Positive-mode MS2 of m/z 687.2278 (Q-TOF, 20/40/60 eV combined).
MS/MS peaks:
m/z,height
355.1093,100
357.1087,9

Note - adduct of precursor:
[2M+Na]+
Uncharged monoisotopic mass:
332.1195
Neutral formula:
C17H20N2O3S
Top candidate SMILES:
Cc1ccc(NC(=O)CN(C)S(=O)(=O)c2cccc(C)c2)cc1
Chemical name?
2-(N-methyl-3-methylbenzenesulfonamido)-N-(4-methylphenyl)acetamide
